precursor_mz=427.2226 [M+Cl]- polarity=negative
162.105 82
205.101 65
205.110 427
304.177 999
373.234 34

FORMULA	C19H32N6O3
FRAGMENTS	373.234 C19H29N6O2-, 304.177 C15H22N5O2-, 205.110 C10H13N4O-
SMILES	CC(C)c1nnc2n1CC(NC(=O)N1CCCC(O)(CC(=O)N(C)C)C1)CC2
INSTRUMENT	Bruker timsTOF Pro 2
COLLISION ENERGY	40 eV
CCS	207.3
